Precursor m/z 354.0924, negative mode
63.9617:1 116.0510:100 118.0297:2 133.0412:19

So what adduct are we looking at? [M-H]-. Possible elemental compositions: C13H20F2NO6P (+0.1 ppm), C18H17N3O3S (+1.7 ppm), C23H14FNO2 (-3.3 ppm), C15H13N7O4 (-9.1 ppm); 94 CHNOPSFCl formulas within 10 ppm. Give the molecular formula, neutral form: C18H17N3O3S. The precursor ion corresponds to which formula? C18H16N3O3S-. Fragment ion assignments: 133.0412 C7H5N2O-, 116.0510 C8H6N-. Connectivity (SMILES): Cc1cc(C#N)ccc1C(=O)Nc1cccc(N2CCCS2(=O)=O)c1. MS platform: Bruker timsTOF Pro 2. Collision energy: 60 eV. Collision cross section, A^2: 187.5.
